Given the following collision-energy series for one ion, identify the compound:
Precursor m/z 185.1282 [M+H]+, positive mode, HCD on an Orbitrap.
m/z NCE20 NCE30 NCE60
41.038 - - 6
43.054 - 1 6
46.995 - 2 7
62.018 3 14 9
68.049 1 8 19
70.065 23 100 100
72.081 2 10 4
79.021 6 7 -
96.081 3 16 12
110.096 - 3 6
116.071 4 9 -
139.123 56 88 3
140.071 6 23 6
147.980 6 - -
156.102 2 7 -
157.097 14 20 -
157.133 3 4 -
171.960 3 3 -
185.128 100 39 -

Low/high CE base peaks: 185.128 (C9H17N2O2+) / 70.065 (C4H8N+).
1. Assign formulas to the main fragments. 157.097 C7H13N2O2+; 140.071 C7H10NO2+; 139.123 C8H15N2+; 96.081 C6H10N+; 72.081 C4H10N+; 70.065 C4H8N+; 68.049 C4H6N+
2. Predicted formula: C9H16N2O2
3. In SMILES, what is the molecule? O=C(O)C1CCCN1C1CCNC1
